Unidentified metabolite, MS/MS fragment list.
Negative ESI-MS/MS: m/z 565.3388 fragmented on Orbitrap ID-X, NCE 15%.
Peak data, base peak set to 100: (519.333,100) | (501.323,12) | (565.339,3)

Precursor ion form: [M+HCOO]-. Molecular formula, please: C30H48O7. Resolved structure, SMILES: CC(C)(O)CCC(=O)C(C)(O)C1C(O)CC2(C)C3CC=C4C(CC(O)C(O)C4(C)C)C3(C)C(=O)CC12C. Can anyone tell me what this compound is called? Cucurbitacin IIb. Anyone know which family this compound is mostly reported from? Cucurbitaceae.
